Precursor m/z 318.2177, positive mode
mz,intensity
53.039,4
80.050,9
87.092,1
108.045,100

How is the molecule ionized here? [M+H]+
Formula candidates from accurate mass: C18H27N3O2 (+0.3 ppm), C8H25F2N9O2 (+1.6 ppm), C16H32NO3P (-4.9 ppm); 7 CHNOPSFCl formulas within 5 ppm
Write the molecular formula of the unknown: C18H27N3O2
Composition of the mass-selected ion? C18H28N3O2+
Which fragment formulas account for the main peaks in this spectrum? 108.045 C6H6NO+; 80.050 C5H6N+; 53.039 C4H5+
Annotated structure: c1(CN2CCN(C(=O)C3CCC3)CC2)ccc(OCCC)nc1
Exam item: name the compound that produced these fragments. 1-CYCLOBUTANECARBONYL-4-[(6-PROPOXYPYRIDIN-3-YL)METHYL]PIPERAZINE
Instrument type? Orbitrap ID-X
Energy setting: 60% (normalized)
